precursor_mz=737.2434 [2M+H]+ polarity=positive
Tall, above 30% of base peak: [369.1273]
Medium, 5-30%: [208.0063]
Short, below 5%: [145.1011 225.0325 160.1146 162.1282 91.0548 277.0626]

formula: C20H20N2O3S
precursor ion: C40H41N4O6S2+
fragments: 208.0063 C9H6NO3S+; 145.1011 C11H13+
groups: sulfonamide, benzene ring, pyridine, pyrrolidine
smiles: O=c1ccc2cc(S(=O)(=O)N3CCCC3Cc3ccccc3)ccc2[nH]1
instrument: Bruker timsTOF Pro 2
collision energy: 40 eV
ccs: 275.1
